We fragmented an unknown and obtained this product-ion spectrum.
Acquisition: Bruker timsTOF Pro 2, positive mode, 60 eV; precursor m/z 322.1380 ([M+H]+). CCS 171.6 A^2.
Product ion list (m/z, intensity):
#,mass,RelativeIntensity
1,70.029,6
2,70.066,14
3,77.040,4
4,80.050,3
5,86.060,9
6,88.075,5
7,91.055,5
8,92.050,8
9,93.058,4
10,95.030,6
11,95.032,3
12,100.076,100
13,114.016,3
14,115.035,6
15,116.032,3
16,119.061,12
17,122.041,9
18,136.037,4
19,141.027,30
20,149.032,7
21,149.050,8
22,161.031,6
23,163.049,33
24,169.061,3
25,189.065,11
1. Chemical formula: C13H18F3N3O3
2. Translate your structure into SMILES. O=C(Cn1cc(CCCO)c(C(F)(F)F)n1)N1CCOCC1
